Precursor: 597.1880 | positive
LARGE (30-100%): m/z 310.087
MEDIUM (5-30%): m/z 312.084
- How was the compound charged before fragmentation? [2M+Na]+
- What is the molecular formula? C16H17NO2S
- Main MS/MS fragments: 310.087 C16H17NNaO2S+
- Which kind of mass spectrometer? Bruker timsTOF Pro 2
- Energy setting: stepped 20/40/60 eV
- Collision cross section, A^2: 237.0
